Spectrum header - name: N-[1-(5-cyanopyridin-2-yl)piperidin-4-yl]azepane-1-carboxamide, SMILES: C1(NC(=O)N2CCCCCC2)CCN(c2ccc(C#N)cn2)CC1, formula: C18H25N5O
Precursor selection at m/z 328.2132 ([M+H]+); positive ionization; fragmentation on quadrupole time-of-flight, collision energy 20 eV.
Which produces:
above 30% of base peak: 328.2144 / 229.1090 / 126.0920 / 100.1128 | 5-30%: 186.1034 | below 5%: 132.0566 / 98.0973 / 83.0865
